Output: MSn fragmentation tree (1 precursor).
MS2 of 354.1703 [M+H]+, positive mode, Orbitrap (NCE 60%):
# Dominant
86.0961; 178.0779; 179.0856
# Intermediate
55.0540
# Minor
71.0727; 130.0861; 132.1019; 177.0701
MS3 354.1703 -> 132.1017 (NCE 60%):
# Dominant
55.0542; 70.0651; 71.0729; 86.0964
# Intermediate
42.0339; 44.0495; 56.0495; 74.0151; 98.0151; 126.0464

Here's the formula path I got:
C21H24NO4+ -(C15H10O2)-> C6H14NO2+
1. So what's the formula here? C21H23NO4
2. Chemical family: Benzenoids / Fluorenes
3. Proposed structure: CC(C)C(C(=O)O)N(C)C(=O)OCC1c2ccccc2-c2ccccc21
4. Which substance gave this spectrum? Fmoc-N-Me-Val-OH
